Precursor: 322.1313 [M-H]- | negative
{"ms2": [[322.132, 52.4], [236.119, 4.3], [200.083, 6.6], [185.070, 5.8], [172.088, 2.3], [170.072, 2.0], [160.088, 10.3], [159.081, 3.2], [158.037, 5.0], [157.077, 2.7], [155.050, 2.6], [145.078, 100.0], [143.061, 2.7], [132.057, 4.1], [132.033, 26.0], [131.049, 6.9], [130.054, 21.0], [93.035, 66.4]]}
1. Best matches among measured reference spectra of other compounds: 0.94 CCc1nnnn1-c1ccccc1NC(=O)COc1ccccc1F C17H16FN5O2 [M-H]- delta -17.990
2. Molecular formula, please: C17H17N5O2
3. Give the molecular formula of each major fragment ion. 93.035 C6H5O-
4. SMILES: CCc1nnnn1-c1ccccc1NC(=O)COc1ccccc1
5. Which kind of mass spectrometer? Bruker timsTOF Pro 2
6. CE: stepped 20/40/60 eV
7. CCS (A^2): 175.1
